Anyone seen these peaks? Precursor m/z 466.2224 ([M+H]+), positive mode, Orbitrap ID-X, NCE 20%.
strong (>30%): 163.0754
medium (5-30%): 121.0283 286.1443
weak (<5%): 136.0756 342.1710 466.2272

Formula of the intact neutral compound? C27H31NO6
Which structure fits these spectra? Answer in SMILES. c1(N(CC(O)COc2ccc(OC)cc2)C(=O)c2ccc(OC(C)C)cc2)ccc(OC)cc1
